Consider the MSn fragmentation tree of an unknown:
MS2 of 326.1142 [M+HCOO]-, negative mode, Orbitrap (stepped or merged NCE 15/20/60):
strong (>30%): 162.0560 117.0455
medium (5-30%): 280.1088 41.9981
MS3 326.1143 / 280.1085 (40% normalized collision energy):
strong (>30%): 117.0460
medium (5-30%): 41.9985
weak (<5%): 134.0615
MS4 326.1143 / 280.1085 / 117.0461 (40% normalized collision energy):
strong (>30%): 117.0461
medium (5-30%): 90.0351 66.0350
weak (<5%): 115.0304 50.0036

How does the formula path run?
C17H16N3O4-, minus CH2O2 gives C16H14N3O2-, minus C9H9NO2 gives C7H5N2-
Formula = C16H15N3O2
Smiles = C(NC(=O)Nc1ccc(C#N)cc1)C(O)c1ccccc1
